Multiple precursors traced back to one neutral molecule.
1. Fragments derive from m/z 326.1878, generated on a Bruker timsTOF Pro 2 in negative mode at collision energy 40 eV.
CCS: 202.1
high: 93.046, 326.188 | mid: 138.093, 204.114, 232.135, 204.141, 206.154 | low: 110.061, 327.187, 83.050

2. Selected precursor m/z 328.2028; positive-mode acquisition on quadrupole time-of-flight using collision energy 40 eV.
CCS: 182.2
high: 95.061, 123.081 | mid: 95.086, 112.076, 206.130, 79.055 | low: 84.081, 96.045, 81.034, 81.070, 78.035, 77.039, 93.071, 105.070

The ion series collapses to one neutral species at 327.1951 from 326.1878 as [M-H]-; 327.1955 from 328.2028 as [M+H]+.
formula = C19H25N3O2
fragments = from the [M-H]- precursor, 232.135 C14H18NO2-; 204.141 C13H18NO-; 204.114 C11H14N3O-; 138.093 C8H12NO-; 93.046 C5H5N2-
smiles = O=C(Nc1ccncc1)C1CCN(C(=O)C2C3CCCCC32)CC1
name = 1-{bicyclo[4.1.0]heptane-7-carbonyl}-N-(pyridin-4-yl)piperidine-4-carboxamide
